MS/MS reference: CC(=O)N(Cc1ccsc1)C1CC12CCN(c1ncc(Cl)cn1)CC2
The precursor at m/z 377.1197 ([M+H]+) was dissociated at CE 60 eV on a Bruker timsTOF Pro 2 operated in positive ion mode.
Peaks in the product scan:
tall, 30-100%:
97.0112 [C5H5S+] 142.0176 [C5H5ClN3+]
short, 0-5%:
112.9907 [C4H2ClN2+] 115.0066
Collision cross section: 186.6
